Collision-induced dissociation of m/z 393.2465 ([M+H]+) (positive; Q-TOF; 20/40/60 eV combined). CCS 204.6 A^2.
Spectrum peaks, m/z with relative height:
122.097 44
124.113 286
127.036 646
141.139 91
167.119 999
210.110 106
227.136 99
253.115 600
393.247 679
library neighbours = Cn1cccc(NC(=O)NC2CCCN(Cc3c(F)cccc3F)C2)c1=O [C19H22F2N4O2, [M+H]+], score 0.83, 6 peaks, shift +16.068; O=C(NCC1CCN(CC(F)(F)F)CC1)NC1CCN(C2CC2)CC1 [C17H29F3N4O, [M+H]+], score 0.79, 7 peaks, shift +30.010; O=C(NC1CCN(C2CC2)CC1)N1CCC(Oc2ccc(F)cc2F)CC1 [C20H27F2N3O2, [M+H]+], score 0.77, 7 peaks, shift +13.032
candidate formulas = C20H37FO4S (-1.1 ppm), C21H30F2N4O (+1.2 ppm), C11H28F4N10O (+2.2 ppm), C20H35ClF2N2O (-3.5 ppm), C16H30F6N4 (+4.5 ppm); 41 CHNOPSFCl formulas within 10 ppm
formula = C21H30F2N4O
fragments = 253.115 C13H15F2N2O+; 210.110 C12H14F2N+; 167.119 C9H15N2O+; 127.036 C7H5F2+; 124.113 C8H14N+
smiles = O=C(NC1CCN(Cc2ccc(F)c(F)c2)CC1)NC1CCN(C2CC2)CC1
